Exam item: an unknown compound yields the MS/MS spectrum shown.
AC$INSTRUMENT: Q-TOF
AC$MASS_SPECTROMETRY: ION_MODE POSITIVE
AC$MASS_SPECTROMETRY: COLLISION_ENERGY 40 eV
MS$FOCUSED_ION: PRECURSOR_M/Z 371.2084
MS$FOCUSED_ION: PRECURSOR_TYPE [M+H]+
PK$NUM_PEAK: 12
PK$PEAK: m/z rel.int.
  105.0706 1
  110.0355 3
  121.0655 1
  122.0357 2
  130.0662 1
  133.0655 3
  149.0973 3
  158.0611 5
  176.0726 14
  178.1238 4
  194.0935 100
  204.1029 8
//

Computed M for [M+H]+: 371.2084 - 1.0073 = 370.2011
57 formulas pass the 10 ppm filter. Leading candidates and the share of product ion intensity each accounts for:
C13H26N10OS -0.1 ppm, 100%
C17H27FN4O4 -1.4 ppm, 100%
C20H26N4O3 +1.7 ppm, 100%
C10H24F2N10O3 +2.8 ppm, 100%
C14H27N8O2P +4.5 ppm, 100%
Parsimony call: C20H26N4O3 (+1.7 ppm, RDBE 10) beats C13H26N10OS, which covers the fragments equally but needs more heteroatom kinds.
Taking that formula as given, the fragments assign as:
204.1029 C12H14NO2+, loss of C8H13N3O
194.0935 C9H12N3O2+, loss of C11H15NO
178.1238 C11H16NO+, loss of C9H11N3O2
158.0611 C10H8NO+, loss of C10H19N3O2
149.0973 C10H13O+, loss of C10H14N4O2
133.0655 C9H9O+, loss of C11H18N4O2
110.0355 C4H4N3O+, loss of C16H23NO2
Everything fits 7-ethoxy-N-{1-[(oxolan-3-yl)methyl]-1H-pyrazol-5-yl}-1,2,3,4-tetrahydroisoquinoline-2-carboxamide, C20H26N4O3, SMILES CCOc1ccc2c(c1)CN(C(=O)Nc1ccnn1CC1CCOC1)CC2.
